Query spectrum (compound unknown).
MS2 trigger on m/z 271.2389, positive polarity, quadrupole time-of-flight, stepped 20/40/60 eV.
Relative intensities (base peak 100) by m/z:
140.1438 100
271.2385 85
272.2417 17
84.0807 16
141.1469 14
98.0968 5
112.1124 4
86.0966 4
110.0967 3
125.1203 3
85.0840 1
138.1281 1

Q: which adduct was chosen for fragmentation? [M+H]+. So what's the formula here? C15H30N2O2. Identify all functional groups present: alcohol, secondary amine, tertiary amine, piperidine. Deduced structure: CC(C)CN1CCC(NCC2(O)CCOCC2)CC1.
